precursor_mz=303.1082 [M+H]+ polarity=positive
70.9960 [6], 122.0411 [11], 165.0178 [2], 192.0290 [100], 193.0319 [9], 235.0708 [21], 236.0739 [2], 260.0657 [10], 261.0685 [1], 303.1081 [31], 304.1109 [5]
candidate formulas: C15H15FN4S (+2.6 ppm), C11H23FO4S2 (-4.2 ppm), C9H20ClFN4O2S (+9.8 ppm); 48 CHNOPSFCl formulas within 10 ppm
formula: C15H15FN4S
smiles: Fc1ccc(-c2nc(CNCCn3cccn3)cs2)cc1
instrument: Bruker timsTOF Pro 2
collision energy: 20/40/60 eV combined
ccs: 171.0
